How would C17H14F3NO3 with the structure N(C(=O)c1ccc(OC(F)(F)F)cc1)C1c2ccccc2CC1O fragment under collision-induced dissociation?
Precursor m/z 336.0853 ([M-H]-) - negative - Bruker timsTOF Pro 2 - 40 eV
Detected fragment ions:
Product m/z  I %  ion
84.991  100  CF3O-
318.077  61  C17H11F3NO2-
156.045  33  C10H6NO-
204.028  33  C8H5F3NO2-
161.021  22  C7H4F3O-
232.076  16  C16H10NO-
128.050  14  C9H6N-
146.061  8  C9H8NO-
Collision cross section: 176.0
